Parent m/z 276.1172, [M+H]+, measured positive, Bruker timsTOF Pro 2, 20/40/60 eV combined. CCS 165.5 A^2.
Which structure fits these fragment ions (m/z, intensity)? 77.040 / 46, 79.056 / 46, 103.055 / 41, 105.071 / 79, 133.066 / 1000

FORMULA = C14H17N3OS
SMILES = CC(C)c1nnc(NCc2ccc3c(c2)CCO3)s1
